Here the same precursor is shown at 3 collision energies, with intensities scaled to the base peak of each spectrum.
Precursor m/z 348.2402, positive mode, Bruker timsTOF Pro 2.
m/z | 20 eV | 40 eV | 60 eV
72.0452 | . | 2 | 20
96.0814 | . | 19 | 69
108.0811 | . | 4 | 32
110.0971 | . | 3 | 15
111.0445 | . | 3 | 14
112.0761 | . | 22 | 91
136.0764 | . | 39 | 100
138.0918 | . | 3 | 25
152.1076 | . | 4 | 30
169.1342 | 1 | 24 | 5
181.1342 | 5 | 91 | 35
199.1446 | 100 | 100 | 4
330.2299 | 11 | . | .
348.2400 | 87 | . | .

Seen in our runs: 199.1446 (C10H19N2O2+) tops the low-energy scan, 136.0764 (C8H10NO+) tops the high-energy scan.
{"adduct": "[M+H]+", "formula": "C18H29N5O2", "smiles": "CN(C)C(=O)CC1(O)CCCN(Cc2nnc(C3CC3)n2C2CC2)C1", "name": "2-{1-[(4,5-dicyclopropyl-4H-1,2,4-triazol-3-yl)methyl]-3-hydroxypiperidin-3-yl}-N,N-dimethylacetamide"}
